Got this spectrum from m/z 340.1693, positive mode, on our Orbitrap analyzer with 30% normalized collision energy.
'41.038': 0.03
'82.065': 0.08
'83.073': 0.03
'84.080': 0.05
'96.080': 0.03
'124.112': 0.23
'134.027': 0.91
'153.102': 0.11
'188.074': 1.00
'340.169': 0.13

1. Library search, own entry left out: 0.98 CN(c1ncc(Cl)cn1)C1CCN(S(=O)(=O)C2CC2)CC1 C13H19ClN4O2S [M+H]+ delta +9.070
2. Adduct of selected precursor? [M+H]+
3. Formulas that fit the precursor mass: C24H21NO (-0.9 ppm), C9H25N9OS2 (-1.0 ppm), C16H25N3O3S (+1.1 ppm), C16H23ClFN5 (-1.7 ppm), C14H30NO4PS (-3.8 ppm); 22 CHNOPSFCl formulas within 5 ppm
4. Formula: C16H25N3O3S
5. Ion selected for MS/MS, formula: C16H26N3O3S+
6. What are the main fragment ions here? 188.074 C8H14NO2S+; 153.102 C8H13N2O+; 134.027 C4H8NO2S+
7. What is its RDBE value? 6
8. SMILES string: CC(C)(C)c1ccc(OCC2CCN(S(=O)(=O)C3CC3)C2)nn1
